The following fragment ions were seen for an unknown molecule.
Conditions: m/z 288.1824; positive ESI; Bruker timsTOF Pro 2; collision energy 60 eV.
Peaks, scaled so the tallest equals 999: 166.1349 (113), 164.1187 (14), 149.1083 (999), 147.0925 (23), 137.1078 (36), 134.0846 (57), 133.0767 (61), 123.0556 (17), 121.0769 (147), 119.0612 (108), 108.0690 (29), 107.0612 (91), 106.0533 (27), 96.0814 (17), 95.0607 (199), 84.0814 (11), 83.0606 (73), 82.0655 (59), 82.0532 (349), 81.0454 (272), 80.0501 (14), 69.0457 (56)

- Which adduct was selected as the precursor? [M+H]+
- Determine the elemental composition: C15H21N5O
- Translate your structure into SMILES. O=C(CCn1cccn1)N1CCC(Cc2ncc[nH]2)CC1
